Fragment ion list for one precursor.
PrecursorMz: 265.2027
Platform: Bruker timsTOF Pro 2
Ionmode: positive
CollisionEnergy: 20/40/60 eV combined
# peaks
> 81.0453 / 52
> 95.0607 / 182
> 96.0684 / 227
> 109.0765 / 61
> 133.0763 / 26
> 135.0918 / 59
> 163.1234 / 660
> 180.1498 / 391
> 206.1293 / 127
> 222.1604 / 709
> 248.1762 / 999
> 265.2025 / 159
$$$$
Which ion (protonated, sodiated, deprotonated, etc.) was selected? [M+H]+
Elemental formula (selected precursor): C14H25N4O+
Assigned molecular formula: C14H24N4O
RDBE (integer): 5
Assigned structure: CC(N)CC(=O)N1CCC(Cc2nccn2C)CC1
What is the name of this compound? 3-amino-1-{4-[(1-methyl-1H-imidazol-2-yl)methyl]piperidin-1-yl}butan-1-one
